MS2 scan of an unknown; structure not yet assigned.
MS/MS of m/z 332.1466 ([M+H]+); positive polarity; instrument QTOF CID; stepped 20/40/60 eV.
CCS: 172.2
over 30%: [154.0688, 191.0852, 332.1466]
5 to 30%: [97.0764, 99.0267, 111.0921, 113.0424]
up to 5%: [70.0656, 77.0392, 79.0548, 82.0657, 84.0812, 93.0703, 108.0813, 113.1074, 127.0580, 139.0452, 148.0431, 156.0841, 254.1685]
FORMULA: C14H25N3O2S2
GROUPS: tertiary amine; sulfonamide; piperazine; thiazole
SMILES: s1cc(C(C)(C)C)nc1CN1CCN(S(C)(=O)=O)C(C)C1
